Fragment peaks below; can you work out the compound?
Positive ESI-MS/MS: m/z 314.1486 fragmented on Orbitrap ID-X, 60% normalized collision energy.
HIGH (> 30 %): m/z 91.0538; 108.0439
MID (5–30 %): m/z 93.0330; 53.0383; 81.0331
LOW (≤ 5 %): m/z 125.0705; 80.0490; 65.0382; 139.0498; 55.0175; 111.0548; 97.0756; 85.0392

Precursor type [M+H]+; M(neutral) = 314.1486 - 1.0073 = 313.1413 Da.
19 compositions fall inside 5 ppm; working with C17H19N3O3 (-4.2 ppm; RDBE 10).
Identify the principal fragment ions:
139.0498 C6H7N2O2+, loss of C11H13NO
125.0705 C6H9N2O+, loss of C11H11NO2
108.0439 C6H6NO+, loss of C11H14N2O2
93.0330 C6H5O+, loss of C11H15N3O2
91.0538 C7H7+, loss of C10H13N3O3; benzyl/tropylium
80.0490 C5H6N+, loss of C12H14N2O3
Interpreted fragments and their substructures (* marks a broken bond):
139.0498 *C(=O)CCC(=O)NN=C(*)C
125.0705 *NN=C(C)c1ccco1
108.0439 *N=C(C)c1ccco1
91.0538 *Cc1ccccc1
Identified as CC(=NNC(=O)CCC(=O)NCc1ccccc1)c1ccco1 (molecular formula C17H19N3O3).
